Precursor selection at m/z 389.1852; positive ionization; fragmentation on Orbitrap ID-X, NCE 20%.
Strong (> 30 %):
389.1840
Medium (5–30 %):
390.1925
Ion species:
[M]+
Chemical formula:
C22H23N5O2
From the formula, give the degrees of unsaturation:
14
